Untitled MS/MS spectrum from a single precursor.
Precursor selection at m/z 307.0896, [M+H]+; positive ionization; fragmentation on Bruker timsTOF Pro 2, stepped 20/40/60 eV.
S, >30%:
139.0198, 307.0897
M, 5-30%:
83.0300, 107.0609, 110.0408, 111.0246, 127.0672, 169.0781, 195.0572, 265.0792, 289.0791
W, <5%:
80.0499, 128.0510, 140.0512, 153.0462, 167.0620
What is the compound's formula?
C15H12F2N2O3
SMILES:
c1(NC(=O)c2ccc(O)cc2F)ccc(F)c(NC(C)=O)c1
